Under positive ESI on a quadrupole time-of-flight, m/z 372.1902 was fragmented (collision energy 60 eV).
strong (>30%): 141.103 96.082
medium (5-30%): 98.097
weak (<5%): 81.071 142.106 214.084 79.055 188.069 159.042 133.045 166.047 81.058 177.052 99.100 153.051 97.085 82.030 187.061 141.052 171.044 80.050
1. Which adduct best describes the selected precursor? [M+H]+
2. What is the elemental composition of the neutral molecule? C18H24F3N3O2
3. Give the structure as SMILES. c1(C(F)(F)F)ccc(C2CN(C(=O)NCC3CCCNC3)CCO2)cc1
